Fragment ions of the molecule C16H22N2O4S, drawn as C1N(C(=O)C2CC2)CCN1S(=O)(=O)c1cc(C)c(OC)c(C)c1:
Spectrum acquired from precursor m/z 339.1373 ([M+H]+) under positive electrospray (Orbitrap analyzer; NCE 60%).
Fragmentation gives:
69.0332	999	C4H5O+
56.0493	850	C3H6N+
105.0696	808	C8H9+
112.0755	704	C6H10NO+
79.0540	272
91.0540	152	C7H7+
103.0540	117	C8H7+
163.0866	91
123.0803	84	C8H11O+
95.0489	79	C6H7O+
151.0753	56
41.0385	53	C3H5+
